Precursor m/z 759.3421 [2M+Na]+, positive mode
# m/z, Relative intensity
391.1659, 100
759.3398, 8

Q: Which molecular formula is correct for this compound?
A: C19H21FN6O
Q: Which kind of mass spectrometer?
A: Bruker timsTOF Pro 2
Q: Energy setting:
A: 20/40/60 eV combined
Q: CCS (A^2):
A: 260.4
